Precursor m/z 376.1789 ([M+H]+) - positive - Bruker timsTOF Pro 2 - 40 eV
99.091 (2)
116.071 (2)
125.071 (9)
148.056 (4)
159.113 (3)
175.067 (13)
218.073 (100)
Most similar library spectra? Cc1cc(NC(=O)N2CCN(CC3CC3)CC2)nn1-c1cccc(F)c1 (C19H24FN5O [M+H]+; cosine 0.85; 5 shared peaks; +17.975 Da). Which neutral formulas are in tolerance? C19H26N3O3P (+1.2 ppm), C18H22FN5O3 (+2.5 ppm), C18H22F5N3 (-4.7 ppm), C16H22ClN9 (+7.9 ppm), C12H27F2N5O4S (-9.5 ppm); 69 CHNOPSFCl formulas within 10 ppm. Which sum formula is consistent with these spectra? C18H22FN5O3. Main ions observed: 218.073 C11H9FN3O+; 175.067 C10H8FN2+; 159.113 C7H15N2O2+; 125.071 C6H9N2O+. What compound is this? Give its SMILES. COCC(=O)N1CCN(C(=O)NCc2ccc(-n3ccnc3)c(F)c2)CC1.
